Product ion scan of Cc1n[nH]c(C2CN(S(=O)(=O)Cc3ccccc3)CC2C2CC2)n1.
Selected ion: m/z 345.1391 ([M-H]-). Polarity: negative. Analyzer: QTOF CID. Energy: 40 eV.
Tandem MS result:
[117.046,6]
[133.012,21]
[145.052,5]
[148.088,14]
[191.130,100]
[216.085,2]
[244.080,7]
[288.070,10]
Collision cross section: 188.6
